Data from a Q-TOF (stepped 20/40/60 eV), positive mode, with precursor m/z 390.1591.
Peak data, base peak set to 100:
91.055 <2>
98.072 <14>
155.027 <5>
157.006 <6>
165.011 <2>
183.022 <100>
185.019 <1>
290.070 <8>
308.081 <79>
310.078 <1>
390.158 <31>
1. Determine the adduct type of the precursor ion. [M+H]+
2. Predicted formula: C20H24ClN3O3
3. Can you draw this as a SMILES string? Cc1cn(C2CCCCC2)nc1NC(=O)Cc1cc(Cl)c2c(c1)OCCO2
